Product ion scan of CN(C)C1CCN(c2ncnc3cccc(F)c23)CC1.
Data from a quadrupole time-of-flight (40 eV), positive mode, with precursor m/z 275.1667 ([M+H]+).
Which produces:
peak 176.062 100 | peak 149.051 15 | peak 84.080 8 | peak 202.078 5 | peak 147.035 5 | peak 98.096 4 | peak 230.108 3
CCS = 160.8
